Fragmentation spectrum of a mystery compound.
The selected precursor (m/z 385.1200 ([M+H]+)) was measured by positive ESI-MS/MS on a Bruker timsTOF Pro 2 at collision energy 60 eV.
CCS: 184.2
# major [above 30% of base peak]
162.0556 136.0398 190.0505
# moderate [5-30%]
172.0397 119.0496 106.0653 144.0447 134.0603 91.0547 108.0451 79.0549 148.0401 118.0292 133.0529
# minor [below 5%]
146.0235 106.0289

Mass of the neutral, [M+H]+ basis: 385.1200 - 1.0073 = 384.1127 Da
10 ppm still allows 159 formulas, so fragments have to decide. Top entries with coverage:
C10H22Cl2N10S +0.1 ppm, 100%
C11H19F3N8S2 +0.3 ppm, 100%
C17H18F2N2O6 -1.5 ppm, 100%
C20H17FN2O5 +1.5 ppm, 100%
Both C20H17FN2O5 and C10H22Cl2N10S annotate the same product ions, yet the formula is C20H17FN2O5 (+1.5 ppm, RDBE 13).
Fragment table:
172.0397 C10H6NO2+, loss of C10H12FNO3
146.0235 C8H4NO2+, loss of C12H14FNO3
144.0447 C9H6NO+, loss of C11H12FNO4
136.0398 C7H6NO2+, loss of C13H12FNO3
134.0603 C8H8NO+, loss of C12H10FNO4
119.0496 C8H7O+, loss of C12H11FN2O4
118.0292 C7H4NO+, loss of C13H14FNO4
106.0653 C7H8N+, loss of C13H10FNO5
91.0547 C7H7+, loss of C13H11FN2O5; benzyl/tropylium
Fragment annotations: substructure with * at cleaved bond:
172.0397 *c1ccc(C(=O)O)c2c1CCN(*)C2
146.0235 *c1cccc2c1OC(*)C(=O)N2
Spectrum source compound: C1(=O)Nc2cccc(C(=O)N3CCc4c(F)ccc(C(=O)O)c4C3)c2OC1C, C20H17FN2O5.
